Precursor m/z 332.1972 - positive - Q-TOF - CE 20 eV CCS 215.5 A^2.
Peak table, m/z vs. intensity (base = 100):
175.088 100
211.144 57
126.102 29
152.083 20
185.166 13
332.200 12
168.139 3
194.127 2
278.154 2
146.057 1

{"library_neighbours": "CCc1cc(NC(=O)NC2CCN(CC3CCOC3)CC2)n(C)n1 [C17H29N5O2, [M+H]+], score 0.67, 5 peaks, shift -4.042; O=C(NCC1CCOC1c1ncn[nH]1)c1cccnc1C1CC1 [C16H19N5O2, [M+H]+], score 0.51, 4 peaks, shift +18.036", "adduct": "[M+H]+", "formula": "C18H25N3O3", "rdbe": "8", "smiles": "C1COCCC12C(O)CC2NC(=O)c1ccc(NCC2CC2)nc1"}
